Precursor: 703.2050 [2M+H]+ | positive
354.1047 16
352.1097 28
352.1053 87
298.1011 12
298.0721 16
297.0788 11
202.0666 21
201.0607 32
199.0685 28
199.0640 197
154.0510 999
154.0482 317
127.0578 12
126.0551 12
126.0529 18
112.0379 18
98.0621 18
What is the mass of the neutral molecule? 351.0986
Which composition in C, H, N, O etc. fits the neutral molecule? C16H18ClN3O4
Molecular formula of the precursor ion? C32H37Cl2N6O8+
Q: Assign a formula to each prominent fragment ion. 352.1053 C16H19ClN3O4+; 199.0640 C9H12ClN2O+; 154.0510 C7H8NO3+
Best-matching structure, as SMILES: CCC(=O)Nc1ccc(Cl)c(NC(=O)CCN2C(=O)CCC2=O)c1
Instrument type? Bruker timsTOF Pro 2
CE: 40 eV
CCS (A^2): 243.0
